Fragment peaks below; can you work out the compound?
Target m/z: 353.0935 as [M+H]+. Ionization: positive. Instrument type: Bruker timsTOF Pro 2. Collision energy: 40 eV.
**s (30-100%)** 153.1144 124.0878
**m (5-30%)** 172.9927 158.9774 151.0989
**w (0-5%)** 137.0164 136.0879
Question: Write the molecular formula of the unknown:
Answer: C16H18Cl2N4O
Question: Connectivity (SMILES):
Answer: O=C(CCc1ccc(Cl)cc1Cl)N1CCCC(c2nnc[nH]2)C1
